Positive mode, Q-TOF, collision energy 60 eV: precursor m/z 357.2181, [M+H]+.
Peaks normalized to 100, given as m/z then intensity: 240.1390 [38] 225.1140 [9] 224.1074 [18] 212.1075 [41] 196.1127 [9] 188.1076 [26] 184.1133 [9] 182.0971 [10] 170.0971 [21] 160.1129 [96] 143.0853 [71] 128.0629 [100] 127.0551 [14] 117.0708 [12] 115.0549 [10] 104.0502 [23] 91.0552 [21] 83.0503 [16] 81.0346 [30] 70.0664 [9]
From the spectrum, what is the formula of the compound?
C21H28N2O3
What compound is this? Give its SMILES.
CC(C)c1oc(C2CCCN2C(=O)CC(C)(C)O)nc1-c1ccccc1
